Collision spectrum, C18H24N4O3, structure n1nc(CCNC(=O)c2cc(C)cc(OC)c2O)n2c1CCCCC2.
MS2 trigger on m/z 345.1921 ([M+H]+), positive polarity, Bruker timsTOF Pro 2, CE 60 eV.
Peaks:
dominant, >30%:
109.064 [C7H9O+], 122.072 [C6H8N3+], 152.119 [C8H14N3+], 164.119 [C9H14N3+], 165.055 [C9H9O3+]
intermediate, 5-30%:
77.039 [C6H5+], 79.054 [C6H7+], 81.070 [C6H9+], 91.054 [C7H7+], 94.041 [C4H4N3+], 96.081, 107.050 [C7H7O+], 108.056 [C5H6N3+], 122.037 [C5H4N3O+], 150.032, 181.145 [C9H17N4+]
